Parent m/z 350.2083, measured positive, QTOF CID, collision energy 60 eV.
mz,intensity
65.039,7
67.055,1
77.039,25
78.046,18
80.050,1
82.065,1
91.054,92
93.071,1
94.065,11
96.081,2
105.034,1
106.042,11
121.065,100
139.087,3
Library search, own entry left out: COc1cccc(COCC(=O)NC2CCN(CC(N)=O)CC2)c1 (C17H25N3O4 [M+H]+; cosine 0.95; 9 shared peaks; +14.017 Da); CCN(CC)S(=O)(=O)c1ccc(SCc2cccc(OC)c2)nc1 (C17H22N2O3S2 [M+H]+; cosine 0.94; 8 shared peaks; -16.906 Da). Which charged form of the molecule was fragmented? [M+H]+. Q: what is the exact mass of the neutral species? 349.2002. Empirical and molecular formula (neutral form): C18H27N3O4. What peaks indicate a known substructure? 91.054 = benzyl/tropylium, 77.039 = phenyl. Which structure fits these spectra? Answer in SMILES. COc1cccc(COC(C)C(=O)NC2CCN(CC(N)=O)CC2)c1. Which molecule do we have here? N-[1-(carbamoylmethyl)piperidin-4-yl]-2-[(3-methoxyphenyl)methoxy]propanamide.
